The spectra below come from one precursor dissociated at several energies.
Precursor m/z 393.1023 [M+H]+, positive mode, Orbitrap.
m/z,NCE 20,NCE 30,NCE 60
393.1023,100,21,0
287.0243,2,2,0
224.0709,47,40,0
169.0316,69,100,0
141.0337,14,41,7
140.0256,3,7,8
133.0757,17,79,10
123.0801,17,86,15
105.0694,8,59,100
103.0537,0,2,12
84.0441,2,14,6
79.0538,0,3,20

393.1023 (C19H22ClN2O3S+) is most intense at low collision energy but is overtaken by 105.0694 (C8H9+) at high collision energy.
Formula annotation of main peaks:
169.0316 C8H9O2S+, 141.0337 C10H5O+, 105.0694 C8H9+, 103.0537 C8H7+, 84.0441 C4H6NO+, 79.0538 C6H7+
From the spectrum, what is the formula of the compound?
C19H21ClN2O3S
Enter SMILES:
Cc1ccc(S(=O)(=O)NCC2CC(=O)N(c3ccc(Cl)cc3)C2)c(C)c1
